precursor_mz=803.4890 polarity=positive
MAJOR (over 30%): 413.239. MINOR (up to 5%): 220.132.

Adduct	[2M+Na]+
Formula	C20H33F3N2O2
Smiles	CC(C)(C)OC1CC(CCNC(=O)N2CCC(C(F)(F)F)C3(CCC3)C2)C1
Instrument	Bruker timsTOF Pro 2
Collision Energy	60 eV
Ccs	277.8
